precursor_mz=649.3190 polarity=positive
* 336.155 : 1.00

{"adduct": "[2M+Na]+", "neutral_mass": "313.1651", "formula": "C15H19N7O", "instrument": "Bruker timsTOF Pro 2", "collision_energy": "20 eV", "ccs": "247.9"}
